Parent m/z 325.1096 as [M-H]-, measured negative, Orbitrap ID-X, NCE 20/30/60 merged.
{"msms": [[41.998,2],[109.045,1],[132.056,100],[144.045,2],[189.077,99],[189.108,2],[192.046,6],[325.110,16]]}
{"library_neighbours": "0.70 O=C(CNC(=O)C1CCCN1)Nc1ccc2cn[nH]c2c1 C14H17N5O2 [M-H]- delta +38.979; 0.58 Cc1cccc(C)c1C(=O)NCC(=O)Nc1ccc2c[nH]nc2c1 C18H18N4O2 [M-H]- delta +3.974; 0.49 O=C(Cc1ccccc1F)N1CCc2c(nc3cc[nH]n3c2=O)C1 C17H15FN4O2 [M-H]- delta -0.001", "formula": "C17H15FN4O2", "groups": "amide; benzene ring; imidazole; aryl fluoride", "smiles": "O=C(Cc1ccccc1F)NCC(=O)Nc1nc2ccccc2[nH]1", "name": "N-{[(1H-1,3-BENZODIAZOL-2-YL)CARBAMOYL]METHYL}-2-(2-FLUOROPHENYL)ACETAMIDE"}
